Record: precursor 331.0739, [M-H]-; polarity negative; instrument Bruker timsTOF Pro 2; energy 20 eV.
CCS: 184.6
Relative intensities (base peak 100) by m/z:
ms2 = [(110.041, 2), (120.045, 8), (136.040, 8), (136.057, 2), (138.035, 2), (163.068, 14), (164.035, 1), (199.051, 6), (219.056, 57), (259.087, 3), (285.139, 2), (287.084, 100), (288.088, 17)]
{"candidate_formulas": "C16H13FN2O5 (+1.0 ppm), C14H15F3N2O2S (+1.6 ppm), C9H11ClF2N10 (-3.9 ppm); 92 CHNOPSFCl formulas within 10 ppm", "formula": "C16H13FN2O5", "precursor_ion": "C16H12FN2O5-", "fragments": "287.084 C15H12FN2O3-, 219.056 C14H7N2O-, 163.068 C9H8FN2-, 136.040 C7H6NO2-, 120.045 C7H6NO-", "smiles": "O=C(O)c1ccc(C(=O)NC2CCN(c3ccccc3F)C2=O)o1"}
